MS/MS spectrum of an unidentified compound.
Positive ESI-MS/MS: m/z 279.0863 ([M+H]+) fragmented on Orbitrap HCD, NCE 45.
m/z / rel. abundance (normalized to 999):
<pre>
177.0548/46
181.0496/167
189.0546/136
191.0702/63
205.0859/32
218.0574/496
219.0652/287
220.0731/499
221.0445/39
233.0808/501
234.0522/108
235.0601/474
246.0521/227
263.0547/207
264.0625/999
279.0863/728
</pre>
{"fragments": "264.0625 C13H12O6+, 263.0547 C13H11O6+, 246.0521 C13H10O5+, 235.0601 C12H11O5+, 233.0808 C13H13O4+, 220.0731 C12H12O4+, 219.0652 C12H11O4+, 218.0574 C12H10O4+", "neutral_losses": "CH3 (a methyl radical) to 264.0625; CH2O2 (formic acid (or H2O + CO)) to 233.0808; C2H4O2 (acetic acid) to 219.0652", "formula": "C14H14O6", "rdbe": "8", "smiles": "COc1cc(OC)c2c(=O)cc(CCC(=O)O)oc2c1"}
